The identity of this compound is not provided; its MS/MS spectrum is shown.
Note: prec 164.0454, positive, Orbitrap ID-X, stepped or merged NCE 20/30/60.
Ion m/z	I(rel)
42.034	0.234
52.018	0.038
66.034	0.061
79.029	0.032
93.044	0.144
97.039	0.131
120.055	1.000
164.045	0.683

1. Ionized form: [M+H]+
2. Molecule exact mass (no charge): 163.0382
3. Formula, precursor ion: C7H6N3O2+
4. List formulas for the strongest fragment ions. 120.055 C6H6N3+
5. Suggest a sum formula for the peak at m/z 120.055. C6H6N3+
6. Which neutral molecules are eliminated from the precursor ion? CO2 (carbon dioxide) to 120.055
7. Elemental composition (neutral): C7H5N3O2
8. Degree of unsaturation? 7
9. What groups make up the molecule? carboxylic acid; imidazole
10. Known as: imidazo[1,2-b]pyridazine-3-carboxylic acid
11. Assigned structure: O=C(O)c1cnc2cccnn12
